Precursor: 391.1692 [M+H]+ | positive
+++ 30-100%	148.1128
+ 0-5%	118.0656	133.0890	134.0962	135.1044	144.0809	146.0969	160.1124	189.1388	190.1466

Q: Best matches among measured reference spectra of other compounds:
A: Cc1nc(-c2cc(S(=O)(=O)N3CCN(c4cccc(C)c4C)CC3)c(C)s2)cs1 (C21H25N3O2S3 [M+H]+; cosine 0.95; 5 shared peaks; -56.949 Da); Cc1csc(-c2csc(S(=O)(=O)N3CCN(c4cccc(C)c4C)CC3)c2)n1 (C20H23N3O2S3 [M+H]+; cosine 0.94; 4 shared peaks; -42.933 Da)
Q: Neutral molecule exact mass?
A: 390.1613
Q: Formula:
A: C20H26N2O4S
Q: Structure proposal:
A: CCc1ccccc1N1CCN(S(=O)(=O)c2cc(OC)ccc2OC)CC1
Q: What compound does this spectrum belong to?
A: 1-(2,5-dimethoxybenzenesulfonyl)-4-(2-ethylphenyl)piperazine
Q: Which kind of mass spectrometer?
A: Bruker timsTOF Pro 2
Q: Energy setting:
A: 40 eV
Q: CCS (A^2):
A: 191.0
